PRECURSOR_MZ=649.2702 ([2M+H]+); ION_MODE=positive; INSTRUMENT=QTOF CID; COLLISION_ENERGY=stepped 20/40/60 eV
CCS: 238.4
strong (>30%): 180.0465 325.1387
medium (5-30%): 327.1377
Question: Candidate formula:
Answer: C16H21FN2O2S
